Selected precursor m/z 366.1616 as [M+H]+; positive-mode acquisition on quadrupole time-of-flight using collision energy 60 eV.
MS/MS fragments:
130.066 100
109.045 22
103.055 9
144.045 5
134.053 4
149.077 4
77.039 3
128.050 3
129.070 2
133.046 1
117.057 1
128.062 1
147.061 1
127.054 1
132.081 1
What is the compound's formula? C21H20FN3O2
Which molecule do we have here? 1-{2-[2-(4-fluorophenyl)pyrrolidin-1-yl]-2-oxoethyl}-1H-indole-3-carboxamide
Identify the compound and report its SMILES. c12ccccc1n(CC(=O)N1CCCC1c1ccc(F)cc1)cc2C(N)=O
